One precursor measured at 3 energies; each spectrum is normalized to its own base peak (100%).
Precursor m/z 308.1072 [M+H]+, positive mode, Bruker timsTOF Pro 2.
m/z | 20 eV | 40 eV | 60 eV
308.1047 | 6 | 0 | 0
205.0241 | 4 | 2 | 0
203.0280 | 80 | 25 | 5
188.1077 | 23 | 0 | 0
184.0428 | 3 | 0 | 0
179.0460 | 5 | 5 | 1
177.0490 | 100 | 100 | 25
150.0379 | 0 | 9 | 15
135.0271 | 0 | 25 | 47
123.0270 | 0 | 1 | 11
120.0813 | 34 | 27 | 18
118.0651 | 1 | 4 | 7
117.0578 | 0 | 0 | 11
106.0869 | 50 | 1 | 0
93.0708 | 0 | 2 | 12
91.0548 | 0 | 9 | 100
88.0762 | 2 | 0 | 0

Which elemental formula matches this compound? C14H17N3O3S
Assigned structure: c1cccc(-c2cnc(NC(=O)NC(C)(CO)CO)s2)c1
